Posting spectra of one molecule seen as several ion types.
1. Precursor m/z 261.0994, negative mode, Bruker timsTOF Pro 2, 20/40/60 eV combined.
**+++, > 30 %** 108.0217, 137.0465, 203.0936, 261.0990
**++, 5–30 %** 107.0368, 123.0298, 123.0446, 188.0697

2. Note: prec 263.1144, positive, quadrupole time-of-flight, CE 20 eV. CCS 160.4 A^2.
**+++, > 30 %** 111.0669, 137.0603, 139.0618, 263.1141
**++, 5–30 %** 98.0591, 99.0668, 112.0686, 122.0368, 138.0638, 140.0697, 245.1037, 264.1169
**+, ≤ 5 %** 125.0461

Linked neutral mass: 262.1067 from 261.0994 as [M-H]-, 262.1071 from 263.1144 as [M+H]+
Question: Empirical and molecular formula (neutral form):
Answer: C12H14N4O3
Question: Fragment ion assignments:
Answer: from the [M+H]+ precursor, 140.0697 C7H10NO2+; 139.0618 C5H7N4O+; 137.0603 C8H9O2+; 122.0368 C5H4N3O+; 111.0669 C4H7N4+
Question: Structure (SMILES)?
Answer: COc1ccccc1OCC(=O)Nc1n[nH]c(C)n1
